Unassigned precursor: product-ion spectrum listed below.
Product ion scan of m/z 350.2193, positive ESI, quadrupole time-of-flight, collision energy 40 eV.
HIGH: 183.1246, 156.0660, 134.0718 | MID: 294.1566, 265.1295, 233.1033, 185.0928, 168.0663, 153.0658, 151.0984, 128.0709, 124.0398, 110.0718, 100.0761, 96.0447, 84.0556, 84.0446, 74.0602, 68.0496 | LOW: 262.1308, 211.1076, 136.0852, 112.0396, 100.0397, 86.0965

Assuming [M+H]+, subtracting the adduct gives 350.2193 - 1.0073 = 349.2120 Da for the neutral.
Mass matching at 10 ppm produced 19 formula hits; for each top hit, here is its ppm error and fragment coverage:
C17H27N5O3 +1.8 ppm, 100%
C12H28ClN9O +4.3 ppm, 75%
C11H28N9O2P +4.8 ppm, 77%
C15H24FN9 -5.3 ppm, 90%
C15H26F3N5O +8.8 ppm, 74%
Result: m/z 124.0398 explained (C6H6NO2+, C17H27N5O3); not explained (C15H24FN9).
Fragment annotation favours C17H27N5O3, with a +1.8 ppm error and RDBE of 7.
What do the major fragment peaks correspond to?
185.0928 C8H13N2O3+, loss of C9H15N3
183.1246 C8H15N4O+, loss of C9H13NO2
156.0660 C7H10NO3+, loss of C10H18N4
151.0984 C7H11N4+, loss of C10H17NO3
134.0718 C7H8N3+, loss of C10H20N2O3
124.0398 C6H6NO2+, loss of C11H22N4O
110.0718 C5H8N3+, loss of C12H20N2O3
100.0761 C5H10NO+, loss of C12H18N4O2
84.0556 C3H6N3+, loss of C14H22N2O3
Substructures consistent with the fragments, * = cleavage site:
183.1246 *N1CC(OC)CC1c1nc(C)n[nH]1
151.0984 *C1CC(c2nc(C)n[nH]2)N(*)C1
124.0398 *C(=O)N1CC(OC)CC1*
110.0718 *CC(*)c1nc(C)n[nH]1
With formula C17H27N5O3, the structure that explains the spectrum is COC1CC(c2nc(C)n[nH]2)N(C(=O)C2CC(=O)N(C(C)(C)C)C2)C1.
